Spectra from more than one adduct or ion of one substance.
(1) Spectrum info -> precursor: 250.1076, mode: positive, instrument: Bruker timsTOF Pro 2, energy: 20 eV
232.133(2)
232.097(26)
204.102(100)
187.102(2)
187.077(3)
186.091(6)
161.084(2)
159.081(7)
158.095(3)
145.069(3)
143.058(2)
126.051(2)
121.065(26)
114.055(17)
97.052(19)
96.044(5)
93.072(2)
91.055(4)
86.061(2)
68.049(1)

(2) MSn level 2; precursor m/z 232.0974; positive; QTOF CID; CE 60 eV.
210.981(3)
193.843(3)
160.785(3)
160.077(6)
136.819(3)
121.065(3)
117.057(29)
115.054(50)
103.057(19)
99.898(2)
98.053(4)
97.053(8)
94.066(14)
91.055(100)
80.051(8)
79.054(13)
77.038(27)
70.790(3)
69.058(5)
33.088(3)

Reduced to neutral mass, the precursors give 249.1003 from 250.1076 as [M+H]+, 249.1007 from 232.0974 as [M+H-H2O]+.
{"formula": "C13H15NO4", "fragments": "from the [M+H]+ precursor, 232.097 C13H14NO3+; 204.102 C12H14NO2+; 121.065 C8H9O+; 114.055 C5H8NO2+; 97.052 C5H7NO+", "smiles": "Cc1ccccc1OCC(=O)NC1(C(=O)O)CC1", "name": "1-[2-(2-methylphenoxy)acetamido]cyclopropane-1-carboxylic acid"}
